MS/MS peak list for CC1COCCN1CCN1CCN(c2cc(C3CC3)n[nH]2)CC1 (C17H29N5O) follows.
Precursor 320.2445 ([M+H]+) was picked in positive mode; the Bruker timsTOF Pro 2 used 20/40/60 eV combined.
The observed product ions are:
strong (>30%): 219.1610 128.1074 190.1217 320.2452
medium (5-30%): 175.0981 150.1028 70.0660 162.1029
weak (<5%): 134.0714 189.1138 176.1187 84.0815
Collision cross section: 182.9
